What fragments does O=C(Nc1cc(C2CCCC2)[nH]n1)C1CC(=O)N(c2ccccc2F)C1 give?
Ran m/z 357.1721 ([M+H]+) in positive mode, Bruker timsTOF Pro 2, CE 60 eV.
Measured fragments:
intense, >30% | 124.0562 [C7H7FN+], 188.1188 [C11H14N3+]
moderate, 5-30% | 77.0385 [C6H5+], 84.0558 [C3H6N3+], 120.0561 [C6H6N3+], 138.0667 [C6H8N3O+], 152.1187 [C8H14N3+], 206.1292 [C11H16N3O+]
faint, <5% | 122.0403 [C7H5FN+], 162.1029 [C9H12N3+], 164.1187 [C9H14N3+], 166.0611 [C7H8N3O2+]
